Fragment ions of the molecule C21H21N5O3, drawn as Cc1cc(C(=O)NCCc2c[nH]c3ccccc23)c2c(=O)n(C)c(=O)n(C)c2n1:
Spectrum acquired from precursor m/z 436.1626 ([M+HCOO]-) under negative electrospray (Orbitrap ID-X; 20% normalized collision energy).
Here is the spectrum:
mz,INTENSITY,annotation
390.1562,100,C21H20N5O3-
333.1346,53,
190.0613,25,C9H8N3O2-
44.9977,17,
